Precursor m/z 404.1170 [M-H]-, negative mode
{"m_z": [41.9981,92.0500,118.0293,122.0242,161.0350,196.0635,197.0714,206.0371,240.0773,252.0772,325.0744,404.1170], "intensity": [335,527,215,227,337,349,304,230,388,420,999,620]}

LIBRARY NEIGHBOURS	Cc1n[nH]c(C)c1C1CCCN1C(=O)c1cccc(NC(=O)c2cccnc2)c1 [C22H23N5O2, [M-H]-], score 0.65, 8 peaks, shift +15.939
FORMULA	C23H20ClN3O2
DIAGNOSTIC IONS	41.9981 = cyanate
SMILES	O=C(NCC1(c2ccc(Cl)cc2)CC1)c1ccc(NC(=O)c2ccncc2)cc1
INSTRUMENT	Orbitrap ID-X
COLLISION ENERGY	45% (normalized)
